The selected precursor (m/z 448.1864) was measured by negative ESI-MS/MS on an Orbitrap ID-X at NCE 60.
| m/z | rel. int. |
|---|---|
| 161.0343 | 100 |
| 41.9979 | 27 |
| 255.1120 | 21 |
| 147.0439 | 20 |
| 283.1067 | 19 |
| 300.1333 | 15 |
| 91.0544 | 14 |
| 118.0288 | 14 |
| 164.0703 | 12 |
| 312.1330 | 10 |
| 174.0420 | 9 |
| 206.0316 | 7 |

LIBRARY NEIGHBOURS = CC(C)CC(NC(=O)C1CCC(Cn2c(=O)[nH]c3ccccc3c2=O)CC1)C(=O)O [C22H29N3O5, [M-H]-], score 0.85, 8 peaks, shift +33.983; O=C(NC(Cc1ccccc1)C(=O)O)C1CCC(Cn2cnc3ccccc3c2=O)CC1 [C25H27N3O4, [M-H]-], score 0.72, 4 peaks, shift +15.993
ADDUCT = [M-H]-
FORMULA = C25H27N3O5
FRAGMENTS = 312.1330 C17H18N3O3-; 300.1333 C16H18N3O3-; 283.1067 C16H15N2O3-; 255.1120 C15H15N2O2-; 164.0703 C9H10NO2-; 161.0343 C8H5N2O2-; 91.0544 C7H7-; 41.9979 CNO-
DIAGNOSTIC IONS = 41.9979 = cyanate
RDBE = 14
SMILES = O=C(NC(Cc1ccccc1)C(=O)O)C1CCC(Cn2c(=O)[nH]c3ccccc3c2=O)CC1
